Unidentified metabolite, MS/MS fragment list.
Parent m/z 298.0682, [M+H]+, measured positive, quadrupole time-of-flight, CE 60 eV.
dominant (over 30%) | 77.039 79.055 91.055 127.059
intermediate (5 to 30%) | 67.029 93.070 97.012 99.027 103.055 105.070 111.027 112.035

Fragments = 127.059 C7H11S+
Formula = C12H15N3O2S2
Rdbe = 7
Groups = aniline nitrogen; sulfonamide; thiophene; pyrimidine
Name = 5-tert-butyl-N-(pyrimidin-2-yl)thiophene-2-sulfonamide
Smiles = CC(C)(C)c1ccc(S(=O)(=O)Nc2ncccn2)s1
